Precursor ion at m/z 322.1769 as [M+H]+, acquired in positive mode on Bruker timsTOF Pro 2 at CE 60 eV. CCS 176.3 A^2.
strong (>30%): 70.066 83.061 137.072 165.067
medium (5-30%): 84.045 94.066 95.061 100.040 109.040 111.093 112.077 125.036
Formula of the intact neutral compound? C16H23N3O4
SMILES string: O=C(O)CC1CCCN1C(=O)CCc1nc(C2CCCC2)no1
